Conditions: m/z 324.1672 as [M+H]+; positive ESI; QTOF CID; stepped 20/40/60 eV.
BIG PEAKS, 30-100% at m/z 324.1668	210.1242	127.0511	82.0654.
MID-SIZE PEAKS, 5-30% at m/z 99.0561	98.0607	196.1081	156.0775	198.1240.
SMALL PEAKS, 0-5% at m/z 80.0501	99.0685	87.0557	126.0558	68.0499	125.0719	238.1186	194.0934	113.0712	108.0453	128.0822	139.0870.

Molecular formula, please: C14H21N5O4. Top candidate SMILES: CCn1cc(OC2CN(CC(=O)N3CCNC3=O)CC2O)cn1.
